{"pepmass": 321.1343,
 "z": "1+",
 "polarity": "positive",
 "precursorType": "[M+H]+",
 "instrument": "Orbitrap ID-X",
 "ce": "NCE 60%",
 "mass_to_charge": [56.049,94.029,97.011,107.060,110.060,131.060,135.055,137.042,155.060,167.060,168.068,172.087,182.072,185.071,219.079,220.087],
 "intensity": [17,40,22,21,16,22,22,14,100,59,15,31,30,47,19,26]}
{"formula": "C18H16N4O2", "smiles": "CCC(=O)N1N=C(c2ccco2)CC1c1ccc2nccnc2c1"}
